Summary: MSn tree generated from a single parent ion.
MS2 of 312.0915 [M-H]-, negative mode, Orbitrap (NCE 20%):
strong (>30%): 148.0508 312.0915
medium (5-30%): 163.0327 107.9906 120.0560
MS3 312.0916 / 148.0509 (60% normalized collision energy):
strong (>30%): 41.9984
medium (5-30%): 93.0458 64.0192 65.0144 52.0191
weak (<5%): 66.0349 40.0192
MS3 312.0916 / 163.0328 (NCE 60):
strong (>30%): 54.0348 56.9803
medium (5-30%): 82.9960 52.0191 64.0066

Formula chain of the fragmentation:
C15H14N5OS-, minus C8H8N2S gives C7H6N3O-
C15H14N5OS-, minus C7H7N3O gives C8H7N2S-
{"formula": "C15H15N5OS", "smiles": "Cc1cc(CNC(=O)c2cc(-c3cccs3)nn2C)ncn1"}
